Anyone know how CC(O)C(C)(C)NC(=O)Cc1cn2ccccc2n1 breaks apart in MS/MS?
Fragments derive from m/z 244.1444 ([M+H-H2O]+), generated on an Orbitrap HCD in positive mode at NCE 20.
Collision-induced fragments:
n	mz	relative abundance	assignment
1	86.096	0.02	C5H12N+
2	87.080	0.05	C5H11O+
3	131.061	0.06	C8H7N2+
4	158.071	0.88	C9H8N3+
5	159.055	0.07	C9H7N2O+
6	176.082	0.04	C9H10N3O+
7	244.144	1.00	C14H18N3O+
